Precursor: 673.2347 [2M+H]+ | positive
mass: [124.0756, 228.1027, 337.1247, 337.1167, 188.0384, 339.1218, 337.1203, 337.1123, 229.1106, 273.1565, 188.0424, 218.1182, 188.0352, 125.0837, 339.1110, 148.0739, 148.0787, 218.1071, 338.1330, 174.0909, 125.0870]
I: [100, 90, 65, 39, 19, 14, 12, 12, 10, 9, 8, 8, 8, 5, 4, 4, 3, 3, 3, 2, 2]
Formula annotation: C16H20N2O4S
Assign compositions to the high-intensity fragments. 228.1027 C14H14NO2+; 188.0384 C7H10NO3S+; 148.0739 C9H10NO+; 124.0756 C7H10NO+
Tentative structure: CN(C)S(=O)(=O)c1ccc(CN2CCOc3ccccc3C2)o1
Which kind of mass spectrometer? Bruker timsTOF Pro 2
Collision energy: 40 eV
Collision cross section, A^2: 237.9
